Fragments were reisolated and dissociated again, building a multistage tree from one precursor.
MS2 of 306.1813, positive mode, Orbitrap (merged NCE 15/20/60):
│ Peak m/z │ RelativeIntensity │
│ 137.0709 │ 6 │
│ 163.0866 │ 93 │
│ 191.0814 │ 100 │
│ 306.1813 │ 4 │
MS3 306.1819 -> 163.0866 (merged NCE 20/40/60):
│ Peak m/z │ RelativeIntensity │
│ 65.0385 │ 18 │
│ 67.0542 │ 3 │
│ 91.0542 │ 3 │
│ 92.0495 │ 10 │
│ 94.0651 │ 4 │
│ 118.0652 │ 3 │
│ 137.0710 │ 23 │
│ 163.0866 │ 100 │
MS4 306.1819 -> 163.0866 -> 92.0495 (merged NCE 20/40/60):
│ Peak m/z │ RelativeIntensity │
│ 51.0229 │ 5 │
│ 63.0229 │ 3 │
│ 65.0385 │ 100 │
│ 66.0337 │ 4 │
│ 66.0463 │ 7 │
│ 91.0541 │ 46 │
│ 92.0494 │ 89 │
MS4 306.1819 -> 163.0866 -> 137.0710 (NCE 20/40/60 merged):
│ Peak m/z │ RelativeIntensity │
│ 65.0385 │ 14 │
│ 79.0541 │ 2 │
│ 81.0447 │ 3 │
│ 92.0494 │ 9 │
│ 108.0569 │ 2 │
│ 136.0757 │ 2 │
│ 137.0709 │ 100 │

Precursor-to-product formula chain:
C16H24N3O3+ -(C7H13NO2)-> C9H11N2O+ -(C3H5NO)-> C6H6N+
C16H24N3O3+ -(C7H13NO2)-> C9H11N2O+ -(C2H2)-> C7H9N2O+
adduct: [M+H]+
formula: C16H23N3O3
smiles: CC(C(=O)NCC1CCOCC1)n1nc2c(cc1=O)CCC2
